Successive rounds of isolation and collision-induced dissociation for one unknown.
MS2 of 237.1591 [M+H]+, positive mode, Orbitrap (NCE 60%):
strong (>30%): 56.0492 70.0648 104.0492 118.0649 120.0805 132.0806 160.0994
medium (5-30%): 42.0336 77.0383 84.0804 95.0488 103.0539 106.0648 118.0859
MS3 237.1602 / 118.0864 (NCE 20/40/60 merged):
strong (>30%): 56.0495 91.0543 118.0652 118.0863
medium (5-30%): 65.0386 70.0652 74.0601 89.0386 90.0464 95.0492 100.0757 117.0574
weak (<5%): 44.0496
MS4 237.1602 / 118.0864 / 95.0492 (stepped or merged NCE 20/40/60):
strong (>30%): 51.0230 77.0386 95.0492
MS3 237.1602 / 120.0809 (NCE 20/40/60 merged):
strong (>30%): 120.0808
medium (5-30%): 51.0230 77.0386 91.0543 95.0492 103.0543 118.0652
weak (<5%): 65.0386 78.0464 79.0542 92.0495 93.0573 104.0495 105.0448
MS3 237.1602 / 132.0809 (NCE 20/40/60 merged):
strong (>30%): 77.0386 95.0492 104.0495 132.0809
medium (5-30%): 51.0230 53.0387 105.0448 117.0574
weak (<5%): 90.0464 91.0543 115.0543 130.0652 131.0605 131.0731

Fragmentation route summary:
C13H21N2O2+, minus C8H9N gives C5H12NO2+
C13H21N2O2+, minus C5H11NO2 gives C8H10N+
C13H21N2O2+, minus C4H11NO2 gives C9H10N+
formula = C13H20N2O2
class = Organoheterocyclic compounds > Diazinanes > Piperazines
smiles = OCC(O)CN1CCN(c2ccccc2)CC1
